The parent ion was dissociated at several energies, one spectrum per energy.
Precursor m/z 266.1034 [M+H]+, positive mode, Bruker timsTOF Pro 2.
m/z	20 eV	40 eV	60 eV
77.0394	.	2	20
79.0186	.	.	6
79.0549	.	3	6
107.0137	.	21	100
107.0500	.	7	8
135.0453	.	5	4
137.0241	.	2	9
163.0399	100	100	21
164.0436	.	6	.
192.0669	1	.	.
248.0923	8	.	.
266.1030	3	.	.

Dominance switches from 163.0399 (C9H7O3+) to 107.0137 (C6H3O2+) across the collision energy range.
Fragment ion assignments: 163.0399 C9H7O3+; 107.0137 C6H3O2+; 77.0394 C6H5+. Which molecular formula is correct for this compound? C13H15NO5. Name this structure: 3-[(2,3-dihydro-1,4-benzodioxin-5-yl)formamido]-2-methylpropanoic acid. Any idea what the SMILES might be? c1(C(=O)NCC(C)C(=O)O)cccc2c1OCCO2.
